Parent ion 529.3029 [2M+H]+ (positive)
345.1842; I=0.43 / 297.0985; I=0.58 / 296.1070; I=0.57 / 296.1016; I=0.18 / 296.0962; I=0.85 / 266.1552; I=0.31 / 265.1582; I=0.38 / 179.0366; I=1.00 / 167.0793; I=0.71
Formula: C14H20N2O3
Instrument: Bruker timsTOF Pro 2
Collision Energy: 40 eV
Ccs: 223.1
